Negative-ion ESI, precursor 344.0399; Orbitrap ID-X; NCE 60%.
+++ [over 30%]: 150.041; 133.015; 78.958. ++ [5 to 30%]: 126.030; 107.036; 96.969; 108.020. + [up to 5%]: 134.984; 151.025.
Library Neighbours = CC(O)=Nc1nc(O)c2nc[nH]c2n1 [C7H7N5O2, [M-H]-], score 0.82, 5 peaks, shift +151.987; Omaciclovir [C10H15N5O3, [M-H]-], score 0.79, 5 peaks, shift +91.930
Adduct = [M-H]-
Formula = C10H12N5O7P
Fragments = 78.958 O3P-
Smiles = NC1=NC(=O)C2N=CN(C3OC4COP(=O)(O)OC4C3O)C2=N1
